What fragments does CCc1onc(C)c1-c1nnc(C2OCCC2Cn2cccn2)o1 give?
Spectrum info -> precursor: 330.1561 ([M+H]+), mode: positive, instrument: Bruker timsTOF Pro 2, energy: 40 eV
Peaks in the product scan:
69.034	87
81.045	256
83.049	999
96.045	189
164.083	121
206.093	113
232.109	79
262.119	378
CCS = 180.1
